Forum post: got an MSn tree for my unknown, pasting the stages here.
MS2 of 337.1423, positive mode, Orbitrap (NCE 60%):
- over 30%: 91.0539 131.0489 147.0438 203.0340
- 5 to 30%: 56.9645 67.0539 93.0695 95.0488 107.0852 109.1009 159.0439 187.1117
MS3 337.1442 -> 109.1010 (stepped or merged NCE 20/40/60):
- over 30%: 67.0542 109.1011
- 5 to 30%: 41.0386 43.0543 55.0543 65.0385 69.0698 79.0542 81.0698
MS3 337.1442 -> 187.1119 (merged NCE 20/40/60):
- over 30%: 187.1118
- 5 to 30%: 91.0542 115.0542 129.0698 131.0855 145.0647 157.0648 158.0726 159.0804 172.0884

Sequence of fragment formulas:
C21H21O4+ -(C13H8O4)-> C8H13+
Adduct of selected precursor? [M+H-H2O]+. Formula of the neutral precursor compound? C21H22O5. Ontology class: Prenol lipids / Terpene lactones. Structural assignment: c12cc3occc3c(OCC=C(C)CC(O)C=C(C)C)c1ccc(=O)o2. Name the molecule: Notopterol. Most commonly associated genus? Hansenia.
